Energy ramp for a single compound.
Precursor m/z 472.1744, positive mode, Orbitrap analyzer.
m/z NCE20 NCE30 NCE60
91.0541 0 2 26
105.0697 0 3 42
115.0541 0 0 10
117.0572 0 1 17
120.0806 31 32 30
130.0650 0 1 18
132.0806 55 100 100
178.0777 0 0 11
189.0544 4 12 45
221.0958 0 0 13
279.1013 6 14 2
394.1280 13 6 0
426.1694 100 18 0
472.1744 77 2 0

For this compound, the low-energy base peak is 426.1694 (C27H24NO4+) and the high-energy base peak is 132.0806 (C9H10N+).
Adduct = [M+H]+
Fragments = 426.1694 C27H24NO4+, 394.1280 C22H20NO6+, 279.1013 C18H15O3+, 221.0958 C16H13O+, 189.0544 C11H9O3+, 132.0806 C9H10N+, 130.0650 C9H8N+, 120.0806 C8H10N+
Formula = C28H25NO6
Class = Organic acids and derivatives > Carboxylic acids and derivatives > Amino acids, peptides, and analogues
Smiles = OC(=O)C(Cc1ccccc1)NC(=O)COc1ccc2c(C)c(Cc3ccccc3)c(=O)oc2c1
